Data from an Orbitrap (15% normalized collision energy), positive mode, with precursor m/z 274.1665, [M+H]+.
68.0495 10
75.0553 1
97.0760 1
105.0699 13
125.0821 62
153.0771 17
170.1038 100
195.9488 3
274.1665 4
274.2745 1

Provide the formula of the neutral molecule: C14H19N5O
What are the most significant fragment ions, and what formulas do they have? 170.1038 C6H12N5O+, 153.0771 C6H9N4O+, 125.0821 C5H9N4+, 105.0699 C8H9+
What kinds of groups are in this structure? amide; tertiary amine; benzene ring
Deduced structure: CC(c1ccccc1)N(CC(N)=O)Cc1cn(C)nn1
Name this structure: 2-{[(1-methyl-1H-1,2,3-triazol-4-yl)methyl][(1R)-1-phenylethyl]amino}acetamide
